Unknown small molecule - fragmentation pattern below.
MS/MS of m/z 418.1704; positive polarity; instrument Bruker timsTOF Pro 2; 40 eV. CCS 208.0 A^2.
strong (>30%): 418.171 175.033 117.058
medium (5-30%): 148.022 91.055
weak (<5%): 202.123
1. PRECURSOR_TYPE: [M+H]+
2. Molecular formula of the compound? C23H23N5OS
3. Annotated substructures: amide, aniline nitrogen, benzene ring, piperidine, imidazole
4. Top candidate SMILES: O=C(NCc1ccccc1)C1CCN(c2nn3cc(-c4ccccc4)nc3s2)CC1
